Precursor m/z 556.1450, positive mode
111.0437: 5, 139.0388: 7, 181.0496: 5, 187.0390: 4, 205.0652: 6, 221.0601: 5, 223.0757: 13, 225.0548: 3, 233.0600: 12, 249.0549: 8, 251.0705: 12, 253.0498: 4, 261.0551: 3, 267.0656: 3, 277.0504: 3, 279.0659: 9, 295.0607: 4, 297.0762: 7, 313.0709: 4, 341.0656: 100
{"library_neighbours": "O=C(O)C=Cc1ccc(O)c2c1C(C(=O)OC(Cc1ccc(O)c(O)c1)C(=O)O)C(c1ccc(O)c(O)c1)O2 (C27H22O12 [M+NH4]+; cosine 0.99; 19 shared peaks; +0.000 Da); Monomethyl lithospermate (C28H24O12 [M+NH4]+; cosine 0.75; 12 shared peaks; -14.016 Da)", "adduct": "[M+NH4]+", "candidate_formulas": "C27H22O12 (+0.1 ppm), C18H24F2N6O7S2 (-0.8 ppm), C21H23N4O11P (+2.0 ppm), C16H30N2O14S2 (-5.0 ppm); 361 CHNOPSFCl formulas within 5 ppm", "formula": "C27H22O12", "class": "2-arylbenzofuran flavonoids", "name": "Lithospermic acid", "smiles": "Oc1ccc(C=CC(=O)OC(Cc2ccc(O)c(O)c2)C(=O)O)c2c1OC(c1ccc(O)c(O)c1)C2C(=O)O", "main_family": "Lamiaceae", "instrument": "Orbitrap ID-X", "collision_energy": "merged NCE 15/20/60"}
